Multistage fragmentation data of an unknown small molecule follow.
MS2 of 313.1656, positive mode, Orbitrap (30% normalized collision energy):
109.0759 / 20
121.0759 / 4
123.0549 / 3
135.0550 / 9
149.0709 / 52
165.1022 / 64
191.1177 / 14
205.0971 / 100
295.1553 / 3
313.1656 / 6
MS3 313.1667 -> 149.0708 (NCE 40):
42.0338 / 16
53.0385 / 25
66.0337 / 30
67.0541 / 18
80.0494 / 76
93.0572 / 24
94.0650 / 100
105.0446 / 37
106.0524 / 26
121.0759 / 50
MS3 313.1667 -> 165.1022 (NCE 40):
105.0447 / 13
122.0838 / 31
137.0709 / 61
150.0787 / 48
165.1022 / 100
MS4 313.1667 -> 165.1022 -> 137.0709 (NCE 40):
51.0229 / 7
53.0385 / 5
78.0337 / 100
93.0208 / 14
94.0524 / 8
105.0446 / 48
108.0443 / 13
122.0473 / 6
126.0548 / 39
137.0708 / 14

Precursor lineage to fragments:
C17H21N4O2+ -(C9H12N2O)-> C8H9N2O+
C17H21N4O2+ -(C8H8N2O)-> C9H13N2O+ -(C2H4)-> C7H9N2O+
Q: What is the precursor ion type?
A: [M+H]+
Q: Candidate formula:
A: C17H20N4O2
Q: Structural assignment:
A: COc1cnc2c(c1)CCCN2C(=O)C1CC1c1ccnn1C
